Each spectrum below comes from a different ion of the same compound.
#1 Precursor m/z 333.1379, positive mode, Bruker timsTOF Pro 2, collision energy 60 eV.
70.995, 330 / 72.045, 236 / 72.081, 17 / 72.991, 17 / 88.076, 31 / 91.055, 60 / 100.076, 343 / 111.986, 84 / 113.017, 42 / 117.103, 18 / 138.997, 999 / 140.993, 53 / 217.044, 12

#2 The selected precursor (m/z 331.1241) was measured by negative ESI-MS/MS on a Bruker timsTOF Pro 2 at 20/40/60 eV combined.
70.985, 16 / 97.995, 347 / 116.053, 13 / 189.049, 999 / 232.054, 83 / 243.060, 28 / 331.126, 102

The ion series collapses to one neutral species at 332.1306 from 333.1379 as [M+H]+, 332.1314 from 331.1241 as [M-H]-.
1. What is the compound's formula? C16H20N4O2S
2. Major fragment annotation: from the [M-H]- precursor, 232.054 C11H10N3OS-, 189.049 C10H9N2S-, 97.995 C3H2N2S-
3. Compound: 3-{[(4-benzyl-1,3-thiazol-2-yl)carbamoyl]amino}-N,N-dimethylpropanamide
4. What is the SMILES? CN(C)C(=O)CCNC(=O)Nc1nc(Cc2ccccc2)cs1
